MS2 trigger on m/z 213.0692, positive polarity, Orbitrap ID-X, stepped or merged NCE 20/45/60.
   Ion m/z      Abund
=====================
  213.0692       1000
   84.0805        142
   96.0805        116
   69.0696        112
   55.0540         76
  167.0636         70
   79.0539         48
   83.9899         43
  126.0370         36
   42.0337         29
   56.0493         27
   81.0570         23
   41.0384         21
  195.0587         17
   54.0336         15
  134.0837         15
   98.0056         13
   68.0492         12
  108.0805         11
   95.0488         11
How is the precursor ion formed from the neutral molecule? [M+H]+. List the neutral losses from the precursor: CH2O2 (formic acid (or H2O + CO)) to 167.0636. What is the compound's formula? C9H12N2O2S. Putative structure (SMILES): O=C(O)c1csc(N2CCCCC2)n1.
